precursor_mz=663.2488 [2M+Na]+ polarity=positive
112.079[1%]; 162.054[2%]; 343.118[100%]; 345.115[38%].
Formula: C17H21ClN2O2. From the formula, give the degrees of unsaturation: 8. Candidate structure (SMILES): CC(=O)N1CCCC1C(=O)N1CC(Cc2ccccc2Cl)C1. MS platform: Bruker timsTOF Pro 2. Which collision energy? 60 eV. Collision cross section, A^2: 252.0.
